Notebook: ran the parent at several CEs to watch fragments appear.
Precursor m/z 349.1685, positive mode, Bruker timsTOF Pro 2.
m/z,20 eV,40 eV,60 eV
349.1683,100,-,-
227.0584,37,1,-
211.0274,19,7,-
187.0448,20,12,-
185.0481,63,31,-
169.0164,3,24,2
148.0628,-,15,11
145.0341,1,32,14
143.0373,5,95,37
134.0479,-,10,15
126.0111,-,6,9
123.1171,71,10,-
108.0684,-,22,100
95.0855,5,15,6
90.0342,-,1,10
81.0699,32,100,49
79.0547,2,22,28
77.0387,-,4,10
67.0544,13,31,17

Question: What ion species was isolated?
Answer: [M+H]+
Question: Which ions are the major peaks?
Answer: 227.0584 C10H12ClN2O2+, 211.0274 C9H8ClN2O2+, 185.0481 C8H10ClN2O+, 169.0164 C7H6ClN2O+, 148.0628 C8H8N2O+, 143.0373 C6H8ClN2+, 134.0479 C7H6N2O+, 123.1171 C9H15+
Question: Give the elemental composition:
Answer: C19H25ClN2O2
Question: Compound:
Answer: N-(4-chloro-3-acetamidophenyl)-3,3-dicyclobutylpropanamide
Question: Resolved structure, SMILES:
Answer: CC(=O)Nc1cc(NC(=O)CC(C2CCC2)C2CCC2)ccc1Cl
